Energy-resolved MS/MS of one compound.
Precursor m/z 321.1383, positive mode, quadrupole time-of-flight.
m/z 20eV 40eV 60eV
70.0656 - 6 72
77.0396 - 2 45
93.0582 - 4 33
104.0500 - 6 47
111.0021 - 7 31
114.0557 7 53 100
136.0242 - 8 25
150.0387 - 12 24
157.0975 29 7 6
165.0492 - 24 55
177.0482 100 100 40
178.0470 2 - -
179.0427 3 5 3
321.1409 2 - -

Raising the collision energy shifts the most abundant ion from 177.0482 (C9H9N2S+) to 114.0557 (C5H8NO2+).
Question: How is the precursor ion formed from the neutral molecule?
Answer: [M+H]+
Question: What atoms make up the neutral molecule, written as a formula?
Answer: C15H20N4O2S
Question: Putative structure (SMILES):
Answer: CN(CCN1CCOC1=O)Cc1c(C2CC2)nc2sccn12
